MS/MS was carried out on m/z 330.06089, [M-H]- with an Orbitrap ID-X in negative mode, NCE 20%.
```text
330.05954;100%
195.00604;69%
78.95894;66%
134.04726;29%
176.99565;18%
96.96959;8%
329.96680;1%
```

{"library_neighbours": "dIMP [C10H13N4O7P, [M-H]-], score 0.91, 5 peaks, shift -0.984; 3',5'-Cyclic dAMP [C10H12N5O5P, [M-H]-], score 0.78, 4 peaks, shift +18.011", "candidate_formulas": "C10H14N5O6P (0.0 ppm), C10H22NO5PS2 (+1.4 ppm), C9H15F6NO3S (+1.5 ppm); 40 CHNOPSFCl formulas within 5 ppm", "formula": "C10H14N5O6P", "np_class": "Carbohydrates / Nucleosides / Purine nucleos(t)ides", "smiles": "Nc1ncnc2c1ncn2C1CC(O)C(COP(=O)(O)O)O1", "main_genus": "Homo"}
